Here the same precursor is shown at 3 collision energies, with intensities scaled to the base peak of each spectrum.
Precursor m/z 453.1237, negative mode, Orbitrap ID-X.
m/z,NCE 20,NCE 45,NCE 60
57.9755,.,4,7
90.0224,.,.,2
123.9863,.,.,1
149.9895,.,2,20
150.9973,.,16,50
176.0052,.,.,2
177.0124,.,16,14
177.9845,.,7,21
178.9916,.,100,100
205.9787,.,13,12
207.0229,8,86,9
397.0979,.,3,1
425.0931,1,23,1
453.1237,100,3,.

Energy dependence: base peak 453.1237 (C22H21N4O5S-) at low CE -> 178.9916 (C7H3N2O2S-) at high CE.
ADDUCT	[M-H]-
FRAGMENTS	425.0931 C20H17N4O5S-, 207.0229 C9H7N2O2S-, 205.9787 C8H2N2O3S-, 178.9916 C7H3N2O2S-, 177.9845 C7H2N2O2S-, 177.0124 C8H5N2OS-, 150.9973 C6H3N2OS-, 149.9895 C6H2N2OS-
FORMULA	C22H22N4O5S
SMILES	Cn1ccc(C(=O)N2CCCCC2C(=O)Nc2nc3cc4c(cc3s2)OCCO4)cc1=O
